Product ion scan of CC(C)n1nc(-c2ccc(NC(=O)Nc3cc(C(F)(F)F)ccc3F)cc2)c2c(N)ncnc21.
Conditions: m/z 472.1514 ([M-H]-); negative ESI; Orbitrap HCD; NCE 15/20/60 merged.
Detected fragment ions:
472.1510 36 C22H18F4N7O-
293.1146 999
267.1355 164 C14H15N6-
251.0679 251
250.0601 69
249.0525 62
225.0893 36 C11H9N6-
224.0813 211
224.0570 107
178.0282 322
161.0834 24 C8H9N4-
158.0223 24 C7H3F3N-
